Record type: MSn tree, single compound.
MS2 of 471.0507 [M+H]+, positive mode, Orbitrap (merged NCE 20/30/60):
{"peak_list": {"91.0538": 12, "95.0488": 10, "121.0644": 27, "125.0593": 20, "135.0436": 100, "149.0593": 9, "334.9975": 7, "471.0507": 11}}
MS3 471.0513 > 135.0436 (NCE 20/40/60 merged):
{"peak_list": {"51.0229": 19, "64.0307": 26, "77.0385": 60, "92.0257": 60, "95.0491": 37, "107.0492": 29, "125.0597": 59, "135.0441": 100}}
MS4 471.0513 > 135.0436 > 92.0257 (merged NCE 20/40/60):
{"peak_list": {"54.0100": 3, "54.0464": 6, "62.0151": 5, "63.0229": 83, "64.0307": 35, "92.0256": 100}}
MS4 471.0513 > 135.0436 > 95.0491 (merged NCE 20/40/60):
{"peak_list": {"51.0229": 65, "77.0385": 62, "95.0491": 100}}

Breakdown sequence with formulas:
C22H19N2O4S3+ -(C14H12N2O2S3)-> C8H7O2+ -(C2H3O)-> C6H4O+
C22H19N2O4S3+ -(C14H12N2O2S3)-> C8H7O2+ -(C2O)-> C6H7O+
Molecular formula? C22H18N2O4S3. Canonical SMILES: COc1cccc(C(=O)CSc2nsc(SCC(=O)c3cccc(OC)c3)c2C#N)c1.
